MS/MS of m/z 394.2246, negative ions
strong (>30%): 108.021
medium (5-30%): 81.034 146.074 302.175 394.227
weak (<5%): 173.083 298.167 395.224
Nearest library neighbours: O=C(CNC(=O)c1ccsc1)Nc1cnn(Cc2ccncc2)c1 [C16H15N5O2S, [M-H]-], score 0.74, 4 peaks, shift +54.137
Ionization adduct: [M-H]-
What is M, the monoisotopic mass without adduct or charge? 395.2321
What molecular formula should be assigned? C22H29N5O2
Annotated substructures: amide; pyridine; pyrazole
Translate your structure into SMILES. O=C(Nc1cnn(Cc2ccccn2)c1)C1CCC(NC(=O)C2CCCC2)CC1
Proposed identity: 4-cyclopentaneamido-N-{1-[(pyridin-2-yl)methyl]-1H-pyrazol-4-yl}cyclohexane-1-carboxamide
Which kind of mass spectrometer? Bruker timsTOF Pro 2
Which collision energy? 40 eV
Collision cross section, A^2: 202.3
